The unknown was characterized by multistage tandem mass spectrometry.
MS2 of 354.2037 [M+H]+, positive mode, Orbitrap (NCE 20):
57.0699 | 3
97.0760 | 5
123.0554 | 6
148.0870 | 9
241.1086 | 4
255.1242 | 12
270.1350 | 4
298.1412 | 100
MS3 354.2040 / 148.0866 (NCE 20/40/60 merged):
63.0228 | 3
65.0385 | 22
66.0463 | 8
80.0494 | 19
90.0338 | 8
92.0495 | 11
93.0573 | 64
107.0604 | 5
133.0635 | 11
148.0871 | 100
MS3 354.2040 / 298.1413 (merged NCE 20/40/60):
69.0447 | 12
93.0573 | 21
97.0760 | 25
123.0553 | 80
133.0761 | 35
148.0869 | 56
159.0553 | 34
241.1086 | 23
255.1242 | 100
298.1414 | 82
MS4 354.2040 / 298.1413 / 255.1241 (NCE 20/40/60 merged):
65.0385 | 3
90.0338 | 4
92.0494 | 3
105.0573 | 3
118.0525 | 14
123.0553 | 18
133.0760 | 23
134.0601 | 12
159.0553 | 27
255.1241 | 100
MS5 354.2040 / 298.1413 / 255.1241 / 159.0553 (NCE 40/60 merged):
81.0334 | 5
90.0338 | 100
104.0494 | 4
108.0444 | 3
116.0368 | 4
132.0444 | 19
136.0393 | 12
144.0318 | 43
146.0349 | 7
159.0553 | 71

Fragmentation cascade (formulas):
C18H24N7O+, minus C10H14N4O gives C8H10N3+
C18H24N7O+, minus C4H8 gives C14H16N7O+
Q: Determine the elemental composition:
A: C18H23N7O
Q: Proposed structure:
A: CCc1c(C(=O)Nc2cccc(-c3nnnn3C)c2)cnn1C(C)(C)C
